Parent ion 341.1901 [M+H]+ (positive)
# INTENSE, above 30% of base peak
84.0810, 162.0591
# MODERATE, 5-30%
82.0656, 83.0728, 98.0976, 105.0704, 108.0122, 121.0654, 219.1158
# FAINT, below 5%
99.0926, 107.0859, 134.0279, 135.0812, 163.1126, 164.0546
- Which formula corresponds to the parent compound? C17H28N2O3S
- Formula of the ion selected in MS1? C17H29N2O3S+
- Assign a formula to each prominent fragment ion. 162.0591 C6H12NO2S+; 121.0654 C8H9O+; 108.0122 C2H6NO2S+; 105.0704 C8H9+; 84.0810 C5H10N+
- Loss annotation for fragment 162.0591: C11H17NO
- Which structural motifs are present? secondary amine; sulfonamide; benzene ring; piperidine
- Proposed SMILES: Cc1cccc(C)c1OCC(C)NC1CCN(S(C)(=O)=O)CC1
- Instrument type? Bruker timsTOF Pro 2
- Collision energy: 40 eV
- Collision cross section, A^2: 179.8
